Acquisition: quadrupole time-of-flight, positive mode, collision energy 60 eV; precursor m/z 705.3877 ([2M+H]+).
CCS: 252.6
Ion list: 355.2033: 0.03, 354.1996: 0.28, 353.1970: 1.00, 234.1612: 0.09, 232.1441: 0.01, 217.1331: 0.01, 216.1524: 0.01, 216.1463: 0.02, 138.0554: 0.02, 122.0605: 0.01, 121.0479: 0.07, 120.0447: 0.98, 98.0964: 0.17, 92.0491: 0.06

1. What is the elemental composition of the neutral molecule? C20H24N4O2
2. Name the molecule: 4-methyl-N-{2-[1-(4-methylpyridine-3-carbonyl)pyrrolidin-3-yl]ethyl}pyridine-3-carboxamide
3. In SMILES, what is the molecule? Cc1ccncc1C(=O)NCCC1CCN(C(=O)c2cnccc2C)C1
